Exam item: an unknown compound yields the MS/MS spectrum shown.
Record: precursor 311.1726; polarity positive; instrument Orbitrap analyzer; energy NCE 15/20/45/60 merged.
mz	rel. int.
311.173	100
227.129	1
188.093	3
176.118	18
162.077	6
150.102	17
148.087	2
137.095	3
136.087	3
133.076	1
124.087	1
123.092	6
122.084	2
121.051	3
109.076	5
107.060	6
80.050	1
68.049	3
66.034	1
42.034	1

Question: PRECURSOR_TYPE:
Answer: [M+H]+
Question: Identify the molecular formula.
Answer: C15H18N8
Question: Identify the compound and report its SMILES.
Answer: Cc1cc(N2CCN(c3ccc4nncn4n3)CC2)nc(C)n1
